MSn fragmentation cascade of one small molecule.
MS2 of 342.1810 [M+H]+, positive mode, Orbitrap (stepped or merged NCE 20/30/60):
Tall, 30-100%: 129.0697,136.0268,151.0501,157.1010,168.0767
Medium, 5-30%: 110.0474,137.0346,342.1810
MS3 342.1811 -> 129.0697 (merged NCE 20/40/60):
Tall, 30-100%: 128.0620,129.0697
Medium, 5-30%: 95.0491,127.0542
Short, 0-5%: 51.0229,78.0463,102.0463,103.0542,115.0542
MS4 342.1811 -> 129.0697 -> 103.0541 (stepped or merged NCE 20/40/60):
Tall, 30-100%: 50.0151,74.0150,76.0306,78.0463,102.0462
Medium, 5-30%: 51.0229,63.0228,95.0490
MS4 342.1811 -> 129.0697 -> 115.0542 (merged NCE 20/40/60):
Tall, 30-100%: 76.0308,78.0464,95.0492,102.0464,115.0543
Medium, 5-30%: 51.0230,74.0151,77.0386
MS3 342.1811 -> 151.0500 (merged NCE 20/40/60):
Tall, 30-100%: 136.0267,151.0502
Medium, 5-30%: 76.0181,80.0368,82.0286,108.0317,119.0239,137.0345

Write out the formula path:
C19H24N3O3+ -(C9H15N3O3)-> C10H9+ -(C2H2)-> C8H7+
C19H24N3O3+ -(C9H15N3O3)-> C10H9+ -(CH2)-> C9H7+
C19H24N3O3+ -(C12H17NO)-> C7H7N2O2+
{"formula": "C19H23N3O3", "smiles": "c1(NC(=O)NC(CC2CCOC2)c2ccccc2)ccc(OC)nc1"}
